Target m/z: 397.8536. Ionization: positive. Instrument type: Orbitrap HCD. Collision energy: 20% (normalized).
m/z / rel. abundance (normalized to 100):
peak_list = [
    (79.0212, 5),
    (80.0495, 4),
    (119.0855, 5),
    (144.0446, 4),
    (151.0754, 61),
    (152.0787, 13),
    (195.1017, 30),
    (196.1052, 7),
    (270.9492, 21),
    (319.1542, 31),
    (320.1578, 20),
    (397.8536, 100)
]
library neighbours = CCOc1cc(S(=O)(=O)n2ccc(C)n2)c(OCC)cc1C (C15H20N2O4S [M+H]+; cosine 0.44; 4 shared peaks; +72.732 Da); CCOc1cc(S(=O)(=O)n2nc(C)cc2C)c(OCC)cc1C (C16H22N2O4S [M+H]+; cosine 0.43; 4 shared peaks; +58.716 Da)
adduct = [M+H]+
neutral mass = 396.8461
formula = C9H5I2NO
class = Organoheterocyclic compounds > Quinolines and derivatives > Haloquinolines
smiles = Oc1c(I)cc(I)c2cccnc12
name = iodoquinol
